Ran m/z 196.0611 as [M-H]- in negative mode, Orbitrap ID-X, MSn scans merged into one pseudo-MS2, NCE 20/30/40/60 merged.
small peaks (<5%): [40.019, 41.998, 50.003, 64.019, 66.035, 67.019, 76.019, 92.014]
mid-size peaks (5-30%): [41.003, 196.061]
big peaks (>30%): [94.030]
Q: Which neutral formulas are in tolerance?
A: C7H13F2NOS (-1.1 ppm), C9H11NO4 (-2.2 ppm), C10H12FNS (+4.7 ppm)
Q: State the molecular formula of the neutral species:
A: C9H11NO4
Q: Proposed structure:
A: CC(O)(Cn1ccccc1=O)C(=O)O
